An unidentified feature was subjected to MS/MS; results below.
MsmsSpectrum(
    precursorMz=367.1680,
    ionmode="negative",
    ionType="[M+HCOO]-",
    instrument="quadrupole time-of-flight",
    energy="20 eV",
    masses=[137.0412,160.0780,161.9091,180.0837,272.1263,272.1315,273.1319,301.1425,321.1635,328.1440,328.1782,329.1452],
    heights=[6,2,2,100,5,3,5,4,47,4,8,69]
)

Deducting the [M+HCOO]- adduct from the precursor gives 367.1680 - 44.9982 = 322.1698 Da.
28 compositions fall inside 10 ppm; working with C17H23FN2O3 (+1.6 ppm; RDBE 7).
Sub-formulas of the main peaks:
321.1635 C17H22FN2O3-, loss of formic acid from the adduct (CH2O2)
180.0837 C10H11FNO-, loss of C8H13NO4
137.0412 C8H6FO-, loss of C10H18N2O4
Which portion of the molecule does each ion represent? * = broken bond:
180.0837 *N1CCOC(c2cccc(F)c2)C1
The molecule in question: 2-(3-fluorophenyl)-N-[(oxan-4-yl)methyl]morpholine-4-carboxamide (C17H23FN2O3), SMILES O=C(NCC1CCOCC1)N1CCOC(c2cccc(F)c2)C1.
